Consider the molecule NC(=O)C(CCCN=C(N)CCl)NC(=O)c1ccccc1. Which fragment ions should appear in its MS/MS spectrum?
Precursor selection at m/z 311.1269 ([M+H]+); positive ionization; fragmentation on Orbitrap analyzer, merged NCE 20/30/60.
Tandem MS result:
55.0541  4
70.0650  43 [C4H8N+]
71.0490  12 [C4H7O+]
72.0806  6 [C4H10N+]
75.9947  3 [C2H3ClN+]
77.0384  3 [C6H5+]
95.0490  14
98.0599  24 [C5H8NO+]
99.0440  3
105.0334  100 [C7H5O+]
122.0600  4 [C7H8NO+]
145.0528  27 [C6H10ClN2+]
147.0684  19 [C6H12ClN2+]
174.0916  9 [C11H12NO+]
201.1025  10 [C12H13N2O+]
202.0866  5 [C12H12NO2+]
219.1131  72 [C12H15N2O2+]
294.1011  9 [C14H17ClN3O2+]
311.1274  18 [C14H20ClN4O2+]
